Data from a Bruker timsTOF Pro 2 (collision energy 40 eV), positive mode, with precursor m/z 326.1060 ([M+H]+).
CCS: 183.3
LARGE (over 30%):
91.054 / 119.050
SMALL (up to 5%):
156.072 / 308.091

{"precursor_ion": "C18H17ClN3O+", "formula": "C18H16ClN3O", "rdbe": "12", "groups": "amide; benzene ring; pyrazole; aryl chloride", "smiles": "c1cc(Cl)ccc1-n1ncc(NC(=O)c2ccccc2C)c1C"}
